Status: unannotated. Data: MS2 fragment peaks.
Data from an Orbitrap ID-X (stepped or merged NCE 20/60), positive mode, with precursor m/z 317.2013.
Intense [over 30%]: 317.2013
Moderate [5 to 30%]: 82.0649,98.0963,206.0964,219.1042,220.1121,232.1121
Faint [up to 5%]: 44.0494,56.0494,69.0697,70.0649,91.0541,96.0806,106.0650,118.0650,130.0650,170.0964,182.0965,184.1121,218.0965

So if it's [M+H]+, the molecule itself is 317.2013 - 1.0073 = 316.1940 Da.
7 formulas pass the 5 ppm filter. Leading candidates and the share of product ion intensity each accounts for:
C22H24N2 +0.2 ppm, 100%
C14H25F5N2 +0.7 ppm, 82%
C12H22F2N8 +1.5 ppm, 75%
C14H28N4O2S +2.3 ppm, 40%
C19H25FN2O -3.4 ppm, 48%
Preferred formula C22H24N2 -- +0.2 ppm, RDBE 12, strongest fragment support.
Fragments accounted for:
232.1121 C17H14N+, loss of C5H11N
220.1121 C16H14N+, loss of C6H11N
219.1042 C16H13N+, loss of C6H12N
206.0964 C15H12N+, loss of C7H13N
98.0963 C6H12N+, loss of C16H13N
82.0649 C5H8N+, loss of C17H17N
56.0494 C3H6N+, loss of C19H19N
The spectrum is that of Pipequaline, C22H24N2, SMILES c1c(-c2ccccc2)nc2ccccc2c1CCC1CCNCC1.
Molecule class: Quinolines and derivatives / Phenylquinolines
